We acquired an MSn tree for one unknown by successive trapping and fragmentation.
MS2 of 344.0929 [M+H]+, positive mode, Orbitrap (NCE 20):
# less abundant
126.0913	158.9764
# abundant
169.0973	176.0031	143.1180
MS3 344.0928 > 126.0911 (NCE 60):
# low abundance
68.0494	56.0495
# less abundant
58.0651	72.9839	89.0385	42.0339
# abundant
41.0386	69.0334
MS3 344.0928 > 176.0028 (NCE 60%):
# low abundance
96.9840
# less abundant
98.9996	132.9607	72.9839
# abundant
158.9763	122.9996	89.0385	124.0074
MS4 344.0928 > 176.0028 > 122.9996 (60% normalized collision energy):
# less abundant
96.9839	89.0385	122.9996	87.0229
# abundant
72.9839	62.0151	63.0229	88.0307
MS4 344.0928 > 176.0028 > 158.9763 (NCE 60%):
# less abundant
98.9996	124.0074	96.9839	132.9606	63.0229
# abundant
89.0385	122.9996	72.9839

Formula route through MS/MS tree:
C15H20Cl2N3O2+ -(C8H8Cl2N2O)-> C7H12NO+
C15H20Cl2N3O2+ -(C8H12N2O2)-> C7H8Cl2N+ -(ClH4N)-> C7H4Cl+
C15H20Cl2N3O2+ -(C8H12N2O2)-> C7H8Cl2N+ -(H3N)-> C7H5Cl2+
- What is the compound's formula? C15H19Cl2N3O2
- Title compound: 1-[(2,3-dichlorophenyl)methyl]-3-[1-(2-oxopyrrolidin-1-yl)propan-2-yl]urea
- Predicted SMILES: C(C(C)NC(=O)NCc1cccc(Cl)c1Cl)N1CCCC1=O
